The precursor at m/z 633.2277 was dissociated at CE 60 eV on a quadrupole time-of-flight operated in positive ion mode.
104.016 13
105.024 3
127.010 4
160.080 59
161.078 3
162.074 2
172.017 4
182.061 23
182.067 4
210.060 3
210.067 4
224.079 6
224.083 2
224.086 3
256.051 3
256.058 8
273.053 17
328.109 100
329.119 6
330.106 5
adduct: [2M+Na]+
neutral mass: 305.1198
formula: C15H19N3O2S
groups: tertiary amine; benzene ring
smiles: n1oc(CN2CCS(=O)CC2(C)C)nc1-c1ccccc1
name: 3,3-dimethyl-4-[(3-phenyl-1,2,4-oxadiazol-5-yl)methyl]-1lambda4-thiomorpholin-1-one
